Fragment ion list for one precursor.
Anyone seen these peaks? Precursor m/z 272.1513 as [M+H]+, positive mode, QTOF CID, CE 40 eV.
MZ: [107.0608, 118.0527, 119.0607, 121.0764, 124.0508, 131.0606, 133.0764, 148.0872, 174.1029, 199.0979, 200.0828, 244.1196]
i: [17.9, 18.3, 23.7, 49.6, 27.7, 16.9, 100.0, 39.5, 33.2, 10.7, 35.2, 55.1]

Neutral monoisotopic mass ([M+H]+): 272.1513 - 1.0073 = 271.1440 Da
There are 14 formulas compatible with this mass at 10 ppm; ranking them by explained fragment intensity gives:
C14H17N5O +2.6 ppm, 100%
C6H19ClFN9 +1.6 ppm, 71%
C11H18FN5O2 -1.6 ppm, 65%
C12H22N3O2P -3.5 ppm, 65%
C11H21N5OS -9.8 ppm, 65%
Record: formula C14H17N5O; mass accuracy +2.6 ppm; RDBE 9; chosen by fragment support.
Can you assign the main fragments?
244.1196 C12H14N5O+, loss of ethylene (C2H4)
174.1029 C10H12N3+, loss of C4H6N2O
148.0872 C8H10N3+, loss of C6H8N2O
133.0764 C8H9N2+, loss of C6H9N3O
121.0764 C7H9N2+, loss of C7H9N3O
Substructure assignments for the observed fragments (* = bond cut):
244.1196 *Oc1cc(N2CCC(c3cnccn3)C2)ncn1
148.0872 *N1CCC(c2cnccn2)C1
133.0764 *CCC(C*)c1cnccn1
Our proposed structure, c1cncc(C2CCN(c3cc(OCC)ncn3)C2)n1, matches the formula C14H17N5O.
